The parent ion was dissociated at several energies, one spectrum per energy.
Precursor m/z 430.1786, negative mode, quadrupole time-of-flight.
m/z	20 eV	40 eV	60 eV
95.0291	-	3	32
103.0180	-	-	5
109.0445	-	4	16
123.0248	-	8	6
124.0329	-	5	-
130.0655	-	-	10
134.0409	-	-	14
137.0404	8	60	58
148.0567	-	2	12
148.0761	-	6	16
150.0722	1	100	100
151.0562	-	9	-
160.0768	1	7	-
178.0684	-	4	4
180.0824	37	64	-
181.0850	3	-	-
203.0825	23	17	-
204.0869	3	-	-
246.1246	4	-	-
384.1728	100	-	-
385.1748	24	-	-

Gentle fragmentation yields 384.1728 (C21H23FN3O3-) as the main ion, while stronger fragmentation makes 150.0722 (C9H9FN-) the main ion.
ADDUCT: [M+HCOO]-
FRAGMENTS: 384.1728 C21H23FN3O3-, 203.0825 C11H11N2O2-, 150.0722 C9H9FN-, 148.0761 C9H10NO-, 148.0567 C9H7FN-, 137.0404 C8H6FO-, 134.0409 C8H5FN-, 109.0445 C7H6F-
FORMULA: C21H24FN3O3
SMILES: C(Oc1cc(CNC(=O)N2CCOC(c3cccc(F)c3)C2)ccn1)C1CC1
